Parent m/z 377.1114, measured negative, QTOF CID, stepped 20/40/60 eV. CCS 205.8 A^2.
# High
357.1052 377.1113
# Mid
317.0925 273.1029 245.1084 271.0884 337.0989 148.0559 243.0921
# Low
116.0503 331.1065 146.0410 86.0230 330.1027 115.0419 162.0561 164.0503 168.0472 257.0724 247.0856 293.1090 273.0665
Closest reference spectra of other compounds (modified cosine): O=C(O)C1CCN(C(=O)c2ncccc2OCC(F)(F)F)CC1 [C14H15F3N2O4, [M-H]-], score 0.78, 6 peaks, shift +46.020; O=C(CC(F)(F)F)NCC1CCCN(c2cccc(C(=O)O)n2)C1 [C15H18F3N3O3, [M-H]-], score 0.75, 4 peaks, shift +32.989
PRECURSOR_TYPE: [M-H]-
Theoretical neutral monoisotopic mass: 378.1191
Formula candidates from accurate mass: C19H17F3N2O3 (-1.2 ppm), C15H26Cl2F2O4 (+2.8 ppm), C11H24FN2O9P (-4.4 ppm), C13H22ClF3N2O5 (+4.6 ppm); 140 CHNOPSFCl formulas within 10 ppm
Chemical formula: C19H17F3N2O3
Fragment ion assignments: 357.1052 C19H15F2N2O3-, 337.0989 C19H14FN2O3-, 331.1065 C18H14F3N2O-, 317.0925 C19H13N2O3-, 273.1029 C18H13N2O-, 245.1084 C17H13N2-, 148.0559 C9H7FN-, 116.0503 C8H6N-
What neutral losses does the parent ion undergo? FH (hydrogen fluoride) to 357.1052, CH2O2 (formic acid (or H2O + CO)) to 331.1065
What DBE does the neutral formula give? 11
Structure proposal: O1CCN(c2cccc(C(=O)Nc3ccccc3CCC(F)(F)F)c2)C1=O
